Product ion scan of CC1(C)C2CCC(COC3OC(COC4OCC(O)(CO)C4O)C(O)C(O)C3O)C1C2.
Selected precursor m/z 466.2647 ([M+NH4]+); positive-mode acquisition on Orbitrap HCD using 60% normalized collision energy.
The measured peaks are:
mz: 85.028 69.033 97.028 87.044 57.033 81.070 115.039 127.039 59.049 61.028 45.033 81.033
Int.: 100 91 55 38 35 23 18 8 7 7 6 5
